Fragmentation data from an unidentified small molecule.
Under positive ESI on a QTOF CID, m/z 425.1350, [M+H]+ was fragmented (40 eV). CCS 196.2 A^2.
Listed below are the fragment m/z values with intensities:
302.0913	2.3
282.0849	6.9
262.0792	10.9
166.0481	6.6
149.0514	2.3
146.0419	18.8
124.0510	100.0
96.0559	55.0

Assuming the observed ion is [M+H]+, M is 425.1350 - 1.0073 = 424.1277 Da.
Mass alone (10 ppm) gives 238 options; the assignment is C18H16F4N6O2, error +1.5 ppm, RDBE 12.
Fragments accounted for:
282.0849 C13H11F3N3O+, loss of C5H6FN3O
262.0792 C13H10F2N3O+, loss of C5H7F2N3O
166.0481 C6H7F3NO+, loss of C12H10FN5O
124.0510 C5H6N3O+, loss of C13H11F4N3O
96.0559 C4H6N3+, loss of C14H11F4N3O2
Annotation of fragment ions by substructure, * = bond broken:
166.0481 *C(=O)N1CCC(*)(C(F)(F)F)C1
124.0510 *C(=O)CCc1nnc[nH]1
96.0559 *CCc1nnc[nH]1
The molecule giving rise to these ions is O=C(CCc1nnc[nH]1)N1CCC(c2nc(-c3ccc(F)cc3)no2)(C(F)(F)F)C1 (C18H16F4N6O2).
